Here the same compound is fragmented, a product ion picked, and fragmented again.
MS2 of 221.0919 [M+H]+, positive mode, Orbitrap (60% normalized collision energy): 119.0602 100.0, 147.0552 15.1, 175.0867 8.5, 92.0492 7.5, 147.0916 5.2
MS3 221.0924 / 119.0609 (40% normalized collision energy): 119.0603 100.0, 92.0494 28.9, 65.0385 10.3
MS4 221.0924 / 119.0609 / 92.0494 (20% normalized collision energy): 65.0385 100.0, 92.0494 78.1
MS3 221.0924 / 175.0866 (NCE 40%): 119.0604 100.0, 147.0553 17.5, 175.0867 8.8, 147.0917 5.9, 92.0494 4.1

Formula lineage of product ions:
C11H13N2O3+, minus C4H6O3 gives C7H7N2+, minus CHN gives C6H6N+
C11H13N2O3+, minus CH2O2 gives C10H11N2O+
formula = C11H12N2O3
smiles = CCn1c(=O)n(CC(=O)O)c2ccccc21
